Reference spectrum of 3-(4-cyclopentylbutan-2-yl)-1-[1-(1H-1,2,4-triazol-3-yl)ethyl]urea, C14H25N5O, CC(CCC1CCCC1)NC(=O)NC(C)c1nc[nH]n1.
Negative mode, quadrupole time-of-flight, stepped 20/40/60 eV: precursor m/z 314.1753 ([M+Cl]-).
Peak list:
94.040:0.23 (C4H4N3-) | 94.043:0.06 | 111.068:1.00 (C4H7N4-) |
278.201:0.37 (C14H24N5O-)
